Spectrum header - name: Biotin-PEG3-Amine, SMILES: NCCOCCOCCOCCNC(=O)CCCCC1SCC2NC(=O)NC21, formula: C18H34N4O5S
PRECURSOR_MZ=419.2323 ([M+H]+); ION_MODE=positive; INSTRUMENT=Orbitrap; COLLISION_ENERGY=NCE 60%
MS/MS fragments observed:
{44.0494;284 C2H6N+ | 45.0334;36 C2H5O+ | 61.0395;47 CH5N2O+ | 70.0649;56 C4H8N+ | 88.0755;108 C4H10NO+ | 97.0394;60 C4H5N2O+ | 123.0262;188 C7H7S+ | 125.0417;29 C7H9S+ | 149.0419;38 C9H9S+ | 150.1124;132 C6H16NO3+ | 166.0686;380 C9H12NS+ | 167.0526;44 C9H11OS+ | 184.0793;31 C9H14NOS+ | 193.1549;46 C8H21N2O3+ | 199.0901;41 C9H15N2OS+ | 209.0747;116 C10H13N2OS+ | 210.0952;48 C11H16NOS+ | 226.1013;478 C10H16N3OS+ | 227.0854;999 | 270.1278;409 C12H20N3O2S+}
